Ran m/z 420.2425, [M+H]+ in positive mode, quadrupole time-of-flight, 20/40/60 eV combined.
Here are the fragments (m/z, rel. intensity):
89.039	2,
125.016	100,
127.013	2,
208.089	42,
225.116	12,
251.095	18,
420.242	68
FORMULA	C23H34ClN3O2
NAME	3-{1-[(4-chlorophenyl)methyl]piperidin-4-yl}-1-{3-oxaspiro[5.5]undecan-9-yl}urea
SMILES	O=C(NC1CCN(Cc2ccc(Cl)cc2)CC1)NC1CCC2(CCOCC2)CC1
